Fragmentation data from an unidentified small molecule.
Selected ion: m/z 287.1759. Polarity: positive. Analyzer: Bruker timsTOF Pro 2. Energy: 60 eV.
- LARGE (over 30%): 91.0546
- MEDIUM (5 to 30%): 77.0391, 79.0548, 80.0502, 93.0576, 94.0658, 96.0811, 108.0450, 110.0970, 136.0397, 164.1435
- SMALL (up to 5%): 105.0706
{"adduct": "[M+H]+", "formula": "C17H22N2O2", "smiles": "O=C(O)c1cccnc1CN1CCCC2(CC=CCC2)C1"}
